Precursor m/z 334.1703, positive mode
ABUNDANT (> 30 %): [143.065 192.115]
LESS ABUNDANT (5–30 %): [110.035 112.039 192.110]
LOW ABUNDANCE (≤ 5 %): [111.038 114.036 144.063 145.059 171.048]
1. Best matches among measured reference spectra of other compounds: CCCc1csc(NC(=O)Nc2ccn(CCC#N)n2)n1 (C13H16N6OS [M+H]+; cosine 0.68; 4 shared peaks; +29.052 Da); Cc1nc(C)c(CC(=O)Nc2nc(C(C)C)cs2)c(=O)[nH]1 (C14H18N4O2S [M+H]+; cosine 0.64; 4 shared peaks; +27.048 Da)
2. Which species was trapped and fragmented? [M+H]+
3. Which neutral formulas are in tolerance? C16H23N5OS (+2.1 ppm), C12H23N5O6 (-5.4 ppm), C10H26Cl2FN7 (+5.8 ppm); 33 CHNOPSFCl formulas within 10 ppm
4. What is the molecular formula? C16H23N5OS
5. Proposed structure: Cc1cnc(CCNC(=O)Nc2ccnn2C2CCCCC2)s1
6. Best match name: 1-(1-cyclohexyl-1H-pyrazol-5-yl)-3-[2-(5-methyl-1,3-thiazol-2-yl)ethyl]urea
7. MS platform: Bruker timsTOF Pro 2
8. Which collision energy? 20 eV
9. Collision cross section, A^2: 183.3
